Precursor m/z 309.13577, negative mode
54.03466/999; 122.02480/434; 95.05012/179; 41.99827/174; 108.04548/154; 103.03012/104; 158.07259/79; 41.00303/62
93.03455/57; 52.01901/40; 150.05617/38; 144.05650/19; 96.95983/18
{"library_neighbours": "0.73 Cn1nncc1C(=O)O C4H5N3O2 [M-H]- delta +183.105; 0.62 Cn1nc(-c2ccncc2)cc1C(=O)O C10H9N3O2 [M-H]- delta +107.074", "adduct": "[M-H]-", "formula": "C17H18N4O2", "diagnostic_ions": "41.99827 = cyanate", "smiles": "Cc1cc(C(=O)NCc2cc(-c3ccncc3)nn2C)c(C)o1", "instrument": "Orbitrap ID-X", "collision_energy": "60% (normalized)"}
